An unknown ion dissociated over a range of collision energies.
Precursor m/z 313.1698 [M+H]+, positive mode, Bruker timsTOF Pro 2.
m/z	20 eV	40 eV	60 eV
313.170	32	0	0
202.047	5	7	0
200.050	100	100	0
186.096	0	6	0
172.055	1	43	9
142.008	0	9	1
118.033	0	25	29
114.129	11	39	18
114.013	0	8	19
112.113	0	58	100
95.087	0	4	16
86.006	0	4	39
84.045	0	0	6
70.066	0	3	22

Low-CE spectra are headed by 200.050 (C7H10N3O2S+); high-CE spectra are headed by 112.113 (C7H14N+).
{"fragments": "200.050 C7H10N3O2S+, 172.055 C6H10N3OS+, 118.033 C4H8NOS+, 114.129 C7H16N+, 114.013 C3H4N3S+, 112.113 C7H14N+, 95.087 C7H11+, 86.006 C3H4NS+", "formula": "C14H24N4O2S", "smiles": "COCCn1cnnc1SCC(=O)N1C(C)CCCC1C"}
